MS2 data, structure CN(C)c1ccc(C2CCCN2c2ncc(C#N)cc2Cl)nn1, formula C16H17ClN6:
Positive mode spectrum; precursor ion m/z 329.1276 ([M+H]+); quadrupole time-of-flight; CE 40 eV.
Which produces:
strong (>30%): 161.0952 [C9H11N3+] 176.1186 [C10H14N3+]
medium (5-30%): 106.0656 131.0608 [C8H7N2+] 132.0685 [C8H8N2+] 133.0765 [C8H9N2+] 160.0874 [C9H10N3+] 174.1032 [C10H12N3+]
weak (<5%): 79.0543 93.0575 118.0529 [C7H6N2+] 132.0815 146.0716 [C8H8N3+] 148.0875 [C8H10N3+] 164.1196 [C9H14N3+] 166.0173 [C7H5ClN3+]
CCS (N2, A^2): 179.3
